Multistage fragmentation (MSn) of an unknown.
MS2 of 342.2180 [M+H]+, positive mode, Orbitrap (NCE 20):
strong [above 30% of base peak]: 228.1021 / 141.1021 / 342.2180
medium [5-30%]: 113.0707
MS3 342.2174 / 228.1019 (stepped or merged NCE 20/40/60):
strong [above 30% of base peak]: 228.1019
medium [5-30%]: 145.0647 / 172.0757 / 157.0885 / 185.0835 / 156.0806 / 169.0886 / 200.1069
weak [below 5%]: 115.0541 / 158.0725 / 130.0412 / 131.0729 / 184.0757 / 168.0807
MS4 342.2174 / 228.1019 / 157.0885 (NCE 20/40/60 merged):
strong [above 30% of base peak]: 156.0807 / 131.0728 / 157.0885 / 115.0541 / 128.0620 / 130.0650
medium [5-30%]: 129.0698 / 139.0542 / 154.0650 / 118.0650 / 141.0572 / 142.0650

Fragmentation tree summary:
C20H28N3O2+, minus C6H14N2 gives C14H14NO2+, minus C3H3O2 gives C11H11N+
1. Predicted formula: C20H27N3O2
2. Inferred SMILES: CCn1cc(-c2ccc(OC)cc2)cc1C(=O)N1CCCN(C)CC1
3. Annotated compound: 1-[1-ETHYL-4-(4-METHOXYPHENYL)-1H-PYRROLE-2-CARBONYL]-4-METHYL-1,4-DIAZEPANE
